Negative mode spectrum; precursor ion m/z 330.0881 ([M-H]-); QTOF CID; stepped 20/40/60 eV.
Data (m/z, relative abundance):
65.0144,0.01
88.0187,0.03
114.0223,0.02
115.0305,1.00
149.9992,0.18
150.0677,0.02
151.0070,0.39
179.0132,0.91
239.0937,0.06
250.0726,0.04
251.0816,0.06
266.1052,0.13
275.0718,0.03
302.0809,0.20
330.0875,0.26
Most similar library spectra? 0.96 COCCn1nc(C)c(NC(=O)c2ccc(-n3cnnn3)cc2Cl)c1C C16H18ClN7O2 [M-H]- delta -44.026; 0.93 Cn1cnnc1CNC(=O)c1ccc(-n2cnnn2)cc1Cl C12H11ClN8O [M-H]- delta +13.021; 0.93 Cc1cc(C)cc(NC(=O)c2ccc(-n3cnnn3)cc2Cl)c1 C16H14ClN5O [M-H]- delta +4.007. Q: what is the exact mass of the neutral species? 331.0948. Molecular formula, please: C14H14ClN7O. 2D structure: Cc1nn(C)c(C)c1NC(=O)c1ccc(-n2cnnn2)cc1Cl.
